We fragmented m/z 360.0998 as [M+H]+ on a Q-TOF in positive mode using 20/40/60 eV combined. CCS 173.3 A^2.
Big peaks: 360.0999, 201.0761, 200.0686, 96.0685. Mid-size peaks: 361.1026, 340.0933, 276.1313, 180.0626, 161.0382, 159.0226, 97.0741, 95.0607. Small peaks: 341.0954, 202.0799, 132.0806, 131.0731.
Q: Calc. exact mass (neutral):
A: 359.0915
Q: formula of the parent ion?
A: C15H17F3N3O2S+
Q: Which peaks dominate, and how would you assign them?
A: 200.0686 C10H9F3N+, 96.0685 C5H8N2+, 95.0607 C5H7N2+
Q: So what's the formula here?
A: C15H16F3N3O2S
Q: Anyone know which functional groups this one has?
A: aniline nitrogen, sulfonamide, benzene ring, pyrazole, trifluoromethyl
Q: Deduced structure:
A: Cc1c(S(=O)(=O)N2CCCc3c2cccc3C(F)(F)F)cnn1C
